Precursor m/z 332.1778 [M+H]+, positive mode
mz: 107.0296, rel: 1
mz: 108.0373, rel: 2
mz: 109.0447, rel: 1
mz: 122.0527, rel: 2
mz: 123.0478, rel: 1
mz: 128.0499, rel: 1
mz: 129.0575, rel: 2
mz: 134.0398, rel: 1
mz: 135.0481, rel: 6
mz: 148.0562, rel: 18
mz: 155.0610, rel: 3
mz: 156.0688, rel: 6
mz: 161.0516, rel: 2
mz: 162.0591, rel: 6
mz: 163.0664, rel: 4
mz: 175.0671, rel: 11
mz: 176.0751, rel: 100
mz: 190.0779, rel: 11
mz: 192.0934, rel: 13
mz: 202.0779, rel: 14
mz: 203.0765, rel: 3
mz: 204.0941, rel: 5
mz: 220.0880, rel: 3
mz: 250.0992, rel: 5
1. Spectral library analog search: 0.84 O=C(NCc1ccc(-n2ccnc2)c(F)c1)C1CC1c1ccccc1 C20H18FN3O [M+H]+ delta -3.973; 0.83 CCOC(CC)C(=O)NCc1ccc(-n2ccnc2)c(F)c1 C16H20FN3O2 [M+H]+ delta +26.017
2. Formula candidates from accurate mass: C13H25F4N3S (0.0 ppm), C18H22FN3O2 (+2.8 ppm), C9H26ClN7O4 (-8.9 ppm); 37 CHNOPSFCl formulas within 10 ppm
3. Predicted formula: C18H22FN3O2
4. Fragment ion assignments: 202.0779 C11H9FN3+; 192.0934 C10H11FN3+; 190.0779 C10H9FN3+; 176.0751 C10H9FN2+; 175.0671 C10H8FN2+; 156.0688 C10H8N2+; 148.0562 C9H7FN+; 135.0481 C8H6FN+
5. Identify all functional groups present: amide, benzene ring, imidazole, aryl fluoride
6. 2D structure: O=C(COC1CCCCC1)NCc1ccc(-n2ccnc2)c(F)c1
7. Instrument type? Bruker timsTOF Pro 2
8. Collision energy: 60 eV
9. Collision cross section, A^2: 195.9
